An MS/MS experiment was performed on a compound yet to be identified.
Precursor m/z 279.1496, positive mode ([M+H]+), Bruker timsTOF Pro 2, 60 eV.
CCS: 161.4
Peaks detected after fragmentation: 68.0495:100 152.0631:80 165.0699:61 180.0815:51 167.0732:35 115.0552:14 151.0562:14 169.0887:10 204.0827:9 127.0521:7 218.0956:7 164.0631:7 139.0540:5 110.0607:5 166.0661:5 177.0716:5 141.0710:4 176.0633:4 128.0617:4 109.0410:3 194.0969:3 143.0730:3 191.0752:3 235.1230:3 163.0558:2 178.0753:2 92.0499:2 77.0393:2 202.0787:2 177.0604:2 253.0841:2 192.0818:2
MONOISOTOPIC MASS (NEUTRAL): 278.1419. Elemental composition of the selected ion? C18H19N2O+. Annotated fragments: 180.0815 C13H10N+; 167.0732 C12H9N+; 165.0699 C13H9+; 152.0631 C12H8+; 68.0495 C4H6N+. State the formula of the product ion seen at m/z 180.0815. C13H10N+. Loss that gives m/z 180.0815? C5H9NO. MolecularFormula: C18H18N2O. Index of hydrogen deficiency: 11. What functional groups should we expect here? aniline nitrogen; benzene ring. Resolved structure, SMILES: Cc1noc(C)c1CNc1ccccc1-c1ccccc1.
